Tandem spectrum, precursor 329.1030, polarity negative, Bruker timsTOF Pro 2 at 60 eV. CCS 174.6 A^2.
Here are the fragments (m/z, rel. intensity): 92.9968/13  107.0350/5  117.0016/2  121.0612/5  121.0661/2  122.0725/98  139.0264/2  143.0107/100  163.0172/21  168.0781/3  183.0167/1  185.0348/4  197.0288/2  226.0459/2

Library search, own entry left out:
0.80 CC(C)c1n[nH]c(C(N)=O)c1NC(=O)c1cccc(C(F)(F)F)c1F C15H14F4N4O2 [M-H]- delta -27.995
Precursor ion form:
[M-H]-
Assigned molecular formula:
C14H14F4N4O
Write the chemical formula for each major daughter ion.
163.0172 C7H3F4-, 143.0107 C7H2F3-, 122.0725 C6H8N3-, 107.0350 C4H3N4-
Structure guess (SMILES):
c1ccc(C(=O)NC(CC)c2nc(C)n[nH]2)c(F)c1C(F)(F)F
